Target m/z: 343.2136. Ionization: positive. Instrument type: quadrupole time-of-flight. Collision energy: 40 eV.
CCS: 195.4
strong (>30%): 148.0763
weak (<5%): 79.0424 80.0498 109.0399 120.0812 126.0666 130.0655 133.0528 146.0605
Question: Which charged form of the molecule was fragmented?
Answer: [M+H]+
Question: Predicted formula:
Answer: C19H26N4O2
Question: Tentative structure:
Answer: CCC(CC)n1ncc(C(=O)NC2CCOC2c2ccncc2)c1C
